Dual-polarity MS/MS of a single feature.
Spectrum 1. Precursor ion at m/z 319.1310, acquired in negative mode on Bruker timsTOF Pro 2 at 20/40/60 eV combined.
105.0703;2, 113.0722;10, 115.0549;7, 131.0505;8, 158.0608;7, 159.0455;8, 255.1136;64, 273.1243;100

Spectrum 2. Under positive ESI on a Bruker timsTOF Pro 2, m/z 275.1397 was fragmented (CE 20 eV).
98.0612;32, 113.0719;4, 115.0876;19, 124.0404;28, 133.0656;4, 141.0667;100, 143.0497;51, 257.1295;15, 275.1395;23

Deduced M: 274.1328 from 319.1310 as [M+HCOO]-; 274.1324 from 275.1397 as [M+H]+.
formula: C15H18N2O3
fragments: from the [M+HCOO]- precursor, 273.1243 C15H17N2O3-, 255.1136 C15H15N2O2-, 159.0455 C10H7O2-, 131.0505 C9H7O-, 113.0722 C5H9N2O-
smiles: NC(=O)C1CCN(C(=O)C2(O)Cc3ccccc3C2)C1
